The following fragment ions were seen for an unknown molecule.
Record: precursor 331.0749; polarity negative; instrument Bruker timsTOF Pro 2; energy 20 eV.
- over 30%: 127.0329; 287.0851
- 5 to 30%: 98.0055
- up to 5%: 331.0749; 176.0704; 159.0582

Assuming [M-H]-, subtracting the adduct gives 331.0749 + 1.0073 = 332.0822 Da for the neutral.
Accurate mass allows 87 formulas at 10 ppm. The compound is C16H16N2O4S (-2.7 ppm, 10 rings plus double bonds).
Main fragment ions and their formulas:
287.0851 C15H15N2O2S-, loss of carbon dioxide (CO2)
176.0704 C10H10NO2-, loss of C6H5NO2S
127.0329 C5H7N2S-, loss of C11H8O4
98.0055 C4H4NS-, loss of C12H11NO4
Substructure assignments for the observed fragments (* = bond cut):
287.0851 *c1csc(CCNC(=O)C2CCOc3ccccc32)n1
176.0704 *NC(=O)C1CCOc2ccccc21
127.0329 *NCCc1nc(*)cs1
98.0055 *Cc1nc(*)cs1
Everything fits 2-{2-[(3,4-dihydro-2H-1-benzopyran-4-yl)formamido]ethyl}-1,3-thiazole-4-carboxylic acid, C16H16N2O4S, SMILES c1ccc2c(c1)OCCC2C(=O)NCCc1nc(C(=O)O)cs1.
